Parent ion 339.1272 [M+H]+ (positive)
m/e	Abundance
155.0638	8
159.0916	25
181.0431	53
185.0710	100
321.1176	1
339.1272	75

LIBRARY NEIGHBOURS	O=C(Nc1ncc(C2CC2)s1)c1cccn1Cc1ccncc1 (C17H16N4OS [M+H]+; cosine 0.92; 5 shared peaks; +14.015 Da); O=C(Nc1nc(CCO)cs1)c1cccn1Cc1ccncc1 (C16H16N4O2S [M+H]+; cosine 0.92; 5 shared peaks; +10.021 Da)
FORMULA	C18H18N4OS
PRECURSOR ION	C18H19N4OS+
FRAGMENTS	185.0710 C11H9N2O+; 181.0431 C8H9N2OS+; 159.0916 C10H11N2+
SMILES	O=C(Nc1nc2c(s1)CCCC2)c1cccn1Cc1ccncc1
INSTRUMENT	Orbitrap ID-X
COLLISION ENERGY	NCE 20%
